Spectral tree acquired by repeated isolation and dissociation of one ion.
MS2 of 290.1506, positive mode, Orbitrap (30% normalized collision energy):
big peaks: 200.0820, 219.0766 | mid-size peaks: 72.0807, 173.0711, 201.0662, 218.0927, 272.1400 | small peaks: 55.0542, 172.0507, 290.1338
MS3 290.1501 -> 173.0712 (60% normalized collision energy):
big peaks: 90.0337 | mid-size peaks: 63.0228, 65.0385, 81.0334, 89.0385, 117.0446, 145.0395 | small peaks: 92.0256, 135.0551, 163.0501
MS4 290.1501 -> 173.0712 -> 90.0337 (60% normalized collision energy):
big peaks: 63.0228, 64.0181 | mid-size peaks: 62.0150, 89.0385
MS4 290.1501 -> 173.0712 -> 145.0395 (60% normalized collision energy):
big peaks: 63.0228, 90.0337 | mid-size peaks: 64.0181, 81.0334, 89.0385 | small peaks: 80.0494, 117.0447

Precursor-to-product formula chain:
C15H20N3O3+ -(C5H11NO2)-> C10H9N2O+ -(C2H4)-> C8H5N2O+
1. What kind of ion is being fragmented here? [M+H]+
2. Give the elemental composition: C15H19N3O3
3. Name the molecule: 1-ethyl-N-(1-hydroxy-2-methylpropan-2-yl)-4-oxo-1,4-dihydrocinnoline-3-carboxamide
4. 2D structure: CCn1nc(C(=O)NC(C)(C)CO)c(=O)c2ccccc21
